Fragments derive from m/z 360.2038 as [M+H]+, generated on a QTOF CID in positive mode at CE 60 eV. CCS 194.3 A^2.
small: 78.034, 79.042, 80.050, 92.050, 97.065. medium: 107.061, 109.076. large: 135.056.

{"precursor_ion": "C18H26N5O3+", "fragments": "135.056 C7H7N2O+, 109.076 C6H9N2+, 107.061 C6H7N2+, 80.050 C5H6N+", "formula": "C18H25N5O3", "smiles": "Cc1ccncc1NC(=O)NC(c1nc(C(C)C)no1)C1CCOCC1", "name": "3-(4-methylpyridin-3-yl)-1-[(oxan-4-yl)[3-(propan-2-yl)-1,2,4-oxadiazol-5-yl]methyl]urea"}
